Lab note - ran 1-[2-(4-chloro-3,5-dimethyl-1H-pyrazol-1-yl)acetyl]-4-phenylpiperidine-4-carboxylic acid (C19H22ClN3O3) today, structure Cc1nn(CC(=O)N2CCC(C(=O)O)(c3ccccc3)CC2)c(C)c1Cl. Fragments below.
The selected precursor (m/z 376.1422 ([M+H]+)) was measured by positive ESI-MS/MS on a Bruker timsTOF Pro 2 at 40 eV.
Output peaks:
strong (>30%): 143.0376 [C6H8ClN2+] 143.0861 [C11H11+]
medium (5-30%): 128.0627 [C10H8+] 158.0969 [C11H12N+] 200.0590 [C8H11ClN3O+] 218.1183 [C13H16NO2+]
weak (<5%): 172.1126 [C12H14N+] 190.1229 [C12H16NO+]
